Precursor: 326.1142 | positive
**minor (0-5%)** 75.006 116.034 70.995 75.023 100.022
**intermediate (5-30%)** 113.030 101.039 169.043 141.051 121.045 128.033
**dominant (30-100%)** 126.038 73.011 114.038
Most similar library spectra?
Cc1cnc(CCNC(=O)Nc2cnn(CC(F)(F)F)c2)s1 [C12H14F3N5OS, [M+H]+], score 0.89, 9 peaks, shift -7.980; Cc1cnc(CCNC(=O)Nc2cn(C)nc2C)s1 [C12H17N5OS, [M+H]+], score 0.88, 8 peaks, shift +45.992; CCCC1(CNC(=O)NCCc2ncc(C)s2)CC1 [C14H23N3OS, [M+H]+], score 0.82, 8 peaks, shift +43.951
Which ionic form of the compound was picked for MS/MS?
[M+H]+
Candidate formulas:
C11H20ClF4NO3 (+0.4 ppm), C10H12F5N7 (-1.6 ppm), C9H16F5N3O4 (+2.5 ppm), C15H17F2N3OS (+2.7 ppm), C14H19ClF3NO2 (+3.9 ppm); 56 CHNOPSFCl formulas within 10 ppm
Candidate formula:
C15H17F2N3OS
Label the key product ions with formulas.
126.038 C6H8NS+, 114.038 C5H8NS+, 113.030 C5H7NS+
Best-matching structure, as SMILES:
Cc1cnc(CCNC(=O)NCCc2cc(F)cc(F)c2)s1
MS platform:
Bruker timsTOF Pro 2
Energy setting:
60 eV
CCS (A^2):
165.9
